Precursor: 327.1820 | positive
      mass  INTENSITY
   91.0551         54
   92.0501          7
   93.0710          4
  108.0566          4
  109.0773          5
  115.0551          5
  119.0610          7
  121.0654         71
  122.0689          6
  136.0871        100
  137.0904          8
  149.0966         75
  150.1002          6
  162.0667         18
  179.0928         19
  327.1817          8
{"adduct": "[M+H]+", "formula": "C18H22N4O2", "fragments": "179.0928 C8H11N4O+; 162.0667 C8H8N3O+; 149.0966 C10H13O+; 136.0871 C7H10N3+; 119.0610 C7H7N2+; 115.0551 C9H7+; 108.0566 C5H6N3+; 91.0551 C7H7+", "smiles": "COc1ccccc1C(C)(C)NC(=O)Nc1ccc(C2CC2)nn1", "instrument": "Bruker timsTOF Pro 2", "collision_energy": "20/40/60 eV combined", "ccs": "253.0"}
